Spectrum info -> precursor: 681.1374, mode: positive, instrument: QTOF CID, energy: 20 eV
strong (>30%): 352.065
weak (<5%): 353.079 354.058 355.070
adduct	[2M+Na]+
formula	C15H12FN5OS
precursor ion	C30H24F2N10NaO2S2+
